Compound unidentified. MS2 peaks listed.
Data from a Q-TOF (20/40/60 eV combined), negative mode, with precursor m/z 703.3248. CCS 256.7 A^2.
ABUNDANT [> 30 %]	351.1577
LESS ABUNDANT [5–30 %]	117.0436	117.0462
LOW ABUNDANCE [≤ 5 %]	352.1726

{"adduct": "[2M-H]-", "neutral_mass": "352.1648", "precursor_ion": "C36H39N12O4-", "fragments": "351.1577 C18H19N6O2-, 117.0462 C7H5N2-", "formula": "C18H20N6O2", "rdbe": "12", "groups": "amide; lactam; benzene ring; imidazole; pyrazole", "smiles": "CN1C(=O)CCC(NC(=O)c2n[nH]c3ccccc23)C1c1cncn1C"}
